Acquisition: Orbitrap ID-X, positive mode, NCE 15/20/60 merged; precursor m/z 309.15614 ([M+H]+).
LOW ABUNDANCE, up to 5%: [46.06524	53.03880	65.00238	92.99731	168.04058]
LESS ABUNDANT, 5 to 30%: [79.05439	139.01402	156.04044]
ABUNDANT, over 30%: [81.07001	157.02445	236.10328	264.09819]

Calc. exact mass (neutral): 308.1485
Annotate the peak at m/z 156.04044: C5H6N3O3+
Formula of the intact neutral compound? C14H20N4O4
Best-matching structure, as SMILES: CN(C)C(=O)C1(CNC(=O)c2cc(C(=O)O)[nH]n2)CCCC1
